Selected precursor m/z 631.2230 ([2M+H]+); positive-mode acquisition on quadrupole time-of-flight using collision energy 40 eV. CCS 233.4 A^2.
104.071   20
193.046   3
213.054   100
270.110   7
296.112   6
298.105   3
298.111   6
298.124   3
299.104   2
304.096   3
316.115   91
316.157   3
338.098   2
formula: C15H16F3NO3
fragments: 316.115 C15H17F3NO3+, 213.054 C13H9O3+, 104.071 C4H10NO2+
rdbe: 7
smiles: N(C)(C(=O)C1CC1c1ccccc1C(F)(F)F)C(C)C(=O)O
name: 2-(N-methyl-1-{2-[2-(trifluoromethyl)phenyl]cyclopropyl}formamido)propanoic acid
